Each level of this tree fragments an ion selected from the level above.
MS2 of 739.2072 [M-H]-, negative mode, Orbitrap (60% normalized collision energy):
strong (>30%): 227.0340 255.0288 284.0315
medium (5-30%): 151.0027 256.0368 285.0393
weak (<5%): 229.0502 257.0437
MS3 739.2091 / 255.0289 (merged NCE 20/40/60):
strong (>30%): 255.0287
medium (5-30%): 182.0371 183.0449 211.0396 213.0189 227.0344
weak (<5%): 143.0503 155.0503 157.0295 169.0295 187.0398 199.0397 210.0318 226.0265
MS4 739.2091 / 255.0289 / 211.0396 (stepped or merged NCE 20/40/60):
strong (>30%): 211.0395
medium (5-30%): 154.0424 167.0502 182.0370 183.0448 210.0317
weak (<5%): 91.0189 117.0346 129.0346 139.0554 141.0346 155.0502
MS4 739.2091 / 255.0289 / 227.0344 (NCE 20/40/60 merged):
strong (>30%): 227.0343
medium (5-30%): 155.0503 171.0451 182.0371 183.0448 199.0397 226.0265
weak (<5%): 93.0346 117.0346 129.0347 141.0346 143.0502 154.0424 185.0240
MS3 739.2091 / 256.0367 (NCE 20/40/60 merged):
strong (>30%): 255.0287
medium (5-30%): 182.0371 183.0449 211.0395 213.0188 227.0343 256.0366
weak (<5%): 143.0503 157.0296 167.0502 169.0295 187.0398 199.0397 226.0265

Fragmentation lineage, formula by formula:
C33H39O19-, minus C19H32O14 gives C14H7O5-, minus CO2 gives C13H7O3-
C33H39O19-, minus C19H32O14 gives C14H7O5-, minus CO gives C13H7O4-
C33H39O19-, minus C19H31O14 gives C14H8O5-
{"formula": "C33H40O19", "class": "Phenylpropanoids and polyketides > Flavonoids > Flavonoid glycosides", "smiles": "Oc1ccc(-c2oc3cc(O)cc(O)c3c(=O)c2OC2OC(COC3OC(C)C(O)C(O)C3O)C(O)C(O)C2OC2OC(C)C(O)C(O)C2O)cc1", "name": "Clitorin"}
